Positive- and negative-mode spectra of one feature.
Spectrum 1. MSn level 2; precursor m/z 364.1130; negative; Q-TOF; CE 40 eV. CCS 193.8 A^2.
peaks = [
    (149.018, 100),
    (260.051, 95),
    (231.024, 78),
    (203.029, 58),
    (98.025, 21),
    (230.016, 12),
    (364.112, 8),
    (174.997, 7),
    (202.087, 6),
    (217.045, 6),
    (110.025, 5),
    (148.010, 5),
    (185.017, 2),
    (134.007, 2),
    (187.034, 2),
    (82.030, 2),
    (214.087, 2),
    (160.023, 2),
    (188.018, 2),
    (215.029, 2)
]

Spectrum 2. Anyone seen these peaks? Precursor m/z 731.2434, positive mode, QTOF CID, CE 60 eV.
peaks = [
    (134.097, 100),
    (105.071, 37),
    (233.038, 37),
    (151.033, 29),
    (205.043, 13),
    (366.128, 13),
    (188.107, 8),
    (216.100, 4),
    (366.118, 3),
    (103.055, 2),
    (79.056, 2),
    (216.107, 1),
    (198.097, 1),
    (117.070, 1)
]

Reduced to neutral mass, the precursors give 365.1203 from 364.1130 as [M-H]-, 365.1181 from 731.2434 as [2M+H]+.
Empirical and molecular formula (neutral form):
C20H19N3O2S
Label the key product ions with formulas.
from the [M-H]- precursor, 230.016 C11H6N2O2S-; 203.029 C10H7N2OS-; 174.997 C8H3N2OS-; 149.018 C7H5N2S-; 98.025 C4H4NO2-
Which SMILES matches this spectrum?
O=C(Nc1ccc2scnc2c1)C1CC(=O)N(CCc2ccccc2)C1
